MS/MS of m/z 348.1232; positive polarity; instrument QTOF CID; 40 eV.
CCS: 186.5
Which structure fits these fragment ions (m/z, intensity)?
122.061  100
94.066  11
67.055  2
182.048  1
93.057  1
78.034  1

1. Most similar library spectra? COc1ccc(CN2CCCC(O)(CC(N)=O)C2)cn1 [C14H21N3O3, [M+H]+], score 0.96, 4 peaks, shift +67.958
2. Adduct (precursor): [M+H]+
3. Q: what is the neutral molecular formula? C16H18ClN5O2
4. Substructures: amide; methoxy; pyridine; pyrrolidine; pyrimidine; aryl chloride
5. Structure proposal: COc1ccc(CNC(=O)c2nc(N3CCCC3)ncc2Cl)cn1
6. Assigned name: 5-chloro-N-[(6-methoxypyridin-3-yl)methyl]-2-(pyrrolidin-1-yl)pyrimidine-4-carboxamide
